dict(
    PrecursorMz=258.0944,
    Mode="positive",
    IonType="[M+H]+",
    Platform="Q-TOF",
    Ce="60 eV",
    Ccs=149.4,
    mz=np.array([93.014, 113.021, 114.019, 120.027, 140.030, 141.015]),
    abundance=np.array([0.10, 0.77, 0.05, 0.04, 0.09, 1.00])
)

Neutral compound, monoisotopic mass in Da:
257.0863
Which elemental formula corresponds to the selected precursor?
C12H14F2NO3+
Formula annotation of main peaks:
141.015 C7H3F2O+, 113.021 C6H3F2+, 93.014 C6H2F+
Identify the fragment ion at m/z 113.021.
C6H3F2+
The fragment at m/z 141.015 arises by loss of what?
C5H11NO2
What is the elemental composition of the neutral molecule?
C12H13F2NO3
How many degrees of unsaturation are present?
6
Which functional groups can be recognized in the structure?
ester, amide, methoxy, benzene ring, aryl fluoride
Deduced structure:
COC(=O)CC(C)NC(=O)c1c(F)cccc1F
Structure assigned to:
methyl 3-[(2,6-difluorophenyl)formamido]butanoate
